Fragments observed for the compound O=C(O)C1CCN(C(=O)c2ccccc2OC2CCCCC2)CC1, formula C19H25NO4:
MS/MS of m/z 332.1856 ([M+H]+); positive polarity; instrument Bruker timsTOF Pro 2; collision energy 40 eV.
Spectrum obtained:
strong (>30%): 130.0871 [C6H12NO2+] 121.0291 [C7H5O2+]
medium (5-30%): 112.0765 [C6H10NO+] 84.0813 [C5H10N+]
weak (<5%): 93.0341 [C6H5O+] 83.0861 [C6H11+]
CCS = 181.1
